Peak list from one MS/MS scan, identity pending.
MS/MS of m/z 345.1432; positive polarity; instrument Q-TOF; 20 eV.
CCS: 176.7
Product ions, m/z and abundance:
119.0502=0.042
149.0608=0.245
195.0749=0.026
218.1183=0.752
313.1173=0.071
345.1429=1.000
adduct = [M+H]+
precursor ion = C16H20F3N2O3+
formula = C16H19F3N2O3
rdbe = 7
smiles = COC(=O)c1cccc(CN2CCCC2C(=O)NCC(F)(F)F)c1
